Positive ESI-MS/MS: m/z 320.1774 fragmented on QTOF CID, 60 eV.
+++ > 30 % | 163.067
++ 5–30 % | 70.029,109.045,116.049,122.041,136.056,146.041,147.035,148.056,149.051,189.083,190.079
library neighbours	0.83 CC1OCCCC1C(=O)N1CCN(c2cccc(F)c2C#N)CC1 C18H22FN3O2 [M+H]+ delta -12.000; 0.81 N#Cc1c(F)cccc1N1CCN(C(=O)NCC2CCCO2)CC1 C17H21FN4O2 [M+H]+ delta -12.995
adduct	[M+H]+
formula	C17H22FN3O2
fragments	163.067 C9H8FN2+; 148.056 C9H7FN+; 147.035 C8H4FN2+
smiles	COC(C)(C)CC(=O)N1CCN(c2cccc(F)c2C#N)CC1
